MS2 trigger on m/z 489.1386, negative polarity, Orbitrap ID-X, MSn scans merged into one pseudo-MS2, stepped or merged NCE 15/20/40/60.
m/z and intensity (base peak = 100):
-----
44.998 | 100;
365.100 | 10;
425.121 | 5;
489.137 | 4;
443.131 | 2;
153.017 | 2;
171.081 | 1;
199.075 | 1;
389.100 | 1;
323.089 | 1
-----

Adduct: [M+HCOO]-
Candidate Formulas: C14H29ClF3N2O6P (0.0 ppm), C11H26FN10O2PS2 (+0.2 ppm), C24H25FO5S (-0.6 ppm), C18H25ClN4O7 (-1.8 ppm), C14H21ClF4N8O2 (-1.8 ppm); 135 CHNOPSFCl formulas within 5 ppm
Formula: C24H25FO5S
Smiles: c1cc(C)c(Cc2ccc(-c3ccc(F)cc3)s2)cc1C1OC(CO)C(O)C(O)C1O
